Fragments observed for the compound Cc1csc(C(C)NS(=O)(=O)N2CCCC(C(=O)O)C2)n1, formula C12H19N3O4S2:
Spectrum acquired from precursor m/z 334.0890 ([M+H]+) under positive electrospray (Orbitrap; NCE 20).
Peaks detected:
# strong [over 30%]
126.0368 130.0859 205.0100
# weak [up to 5%]
334.0898
